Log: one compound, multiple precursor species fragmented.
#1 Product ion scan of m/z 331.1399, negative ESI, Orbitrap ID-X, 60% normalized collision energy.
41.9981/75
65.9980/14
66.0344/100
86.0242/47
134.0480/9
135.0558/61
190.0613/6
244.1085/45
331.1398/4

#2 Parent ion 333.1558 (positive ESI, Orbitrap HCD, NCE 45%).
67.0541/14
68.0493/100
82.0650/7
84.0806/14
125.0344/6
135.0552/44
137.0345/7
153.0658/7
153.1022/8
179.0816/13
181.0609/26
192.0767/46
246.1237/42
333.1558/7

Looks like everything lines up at 332.1472 from 331.1399 as [M-H]-, 332.1485 from 333.1558 as [M+H]+ neutral.
Which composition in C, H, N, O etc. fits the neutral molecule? C16H20N4O4. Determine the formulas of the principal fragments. from the [M-H]- precursor, 244.1085 C13H14N3O2-, 135.0558 C7H7N2O-, 86.0242 C3H4NO2-, 66.0344 C4H4N-, 41.9981 CNO-. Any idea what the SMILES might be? O=C(c1cc(=O)[nH]c(C2CC2)n1)N1CCC(N2CCOC2=O)CC1.
